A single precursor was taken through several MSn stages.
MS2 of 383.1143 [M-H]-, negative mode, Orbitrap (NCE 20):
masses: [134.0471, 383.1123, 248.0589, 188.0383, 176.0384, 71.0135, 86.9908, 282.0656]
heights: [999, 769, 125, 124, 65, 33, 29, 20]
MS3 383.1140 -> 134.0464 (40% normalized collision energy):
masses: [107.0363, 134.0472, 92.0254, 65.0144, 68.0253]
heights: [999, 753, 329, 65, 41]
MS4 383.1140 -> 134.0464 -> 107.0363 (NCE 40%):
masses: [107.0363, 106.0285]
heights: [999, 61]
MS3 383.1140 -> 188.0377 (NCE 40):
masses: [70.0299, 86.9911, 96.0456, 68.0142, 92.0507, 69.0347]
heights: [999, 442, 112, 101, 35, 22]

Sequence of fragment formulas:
C14H19N6O5S- -(C7H9N5O2)-> C7H10NO3S-
{"formula": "C14H20N6O5S", "class": "5-deoxyribonucleosides / 5-deoxy-5-thionucleosides", "smiles": "Nc1ncnc2c1ncn2C1OC(CSCCC(N)C(=O)O)C(O)C1O", "name": "S-adenosylhomocysteine", "main_genus": "Homo"}
